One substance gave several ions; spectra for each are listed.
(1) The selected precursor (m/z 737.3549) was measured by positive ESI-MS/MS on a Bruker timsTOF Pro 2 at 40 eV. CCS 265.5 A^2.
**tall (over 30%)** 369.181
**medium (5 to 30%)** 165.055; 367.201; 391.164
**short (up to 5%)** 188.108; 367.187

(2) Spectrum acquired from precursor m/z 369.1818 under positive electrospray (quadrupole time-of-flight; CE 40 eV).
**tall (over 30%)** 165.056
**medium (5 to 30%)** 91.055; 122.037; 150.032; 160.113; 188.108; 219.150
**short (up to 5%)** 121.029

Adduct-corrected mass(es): 368.1738 from 737.3549 as [2M+H]+; 368.1745 from 369.1818 as [M+H]+.
1. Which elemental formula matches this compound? C21H24N2O4
2. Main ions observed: from the [2M+H]+ precursor, 369.181 C21H25N2O4+; 188.108 C12H14NO+; 165.055 C9H9O3+
3. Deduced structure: C1CCN(C(=O)c2ccc(CNC(=O)c3cccc(OC)c3OC)cc2)C1
